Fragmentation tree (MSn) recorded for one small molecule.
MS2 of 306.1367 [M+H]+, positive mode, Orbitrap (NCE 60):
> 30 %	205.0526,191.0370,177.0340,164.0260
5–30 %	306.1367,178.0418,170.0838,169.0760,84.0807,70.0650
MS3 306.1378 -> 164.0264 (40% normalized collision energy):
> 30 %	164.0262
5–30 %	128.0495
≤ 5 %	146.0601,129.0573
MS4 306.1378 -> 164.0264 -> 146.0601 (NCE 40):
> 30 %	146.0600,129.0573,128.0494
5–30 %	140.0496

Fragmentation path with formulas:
C16H21ClN3O+ -(C7H14N2O)-> C9H7ClN+
What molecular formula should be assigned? C16H20ClN3O. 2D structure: OCCCN1CCN(c2ccnc3cc(Cl)ccc23)CC1. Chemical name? 3-[4-(7-chloro-4-quinolinyl)-1-piperazinyl]-1-propanol.
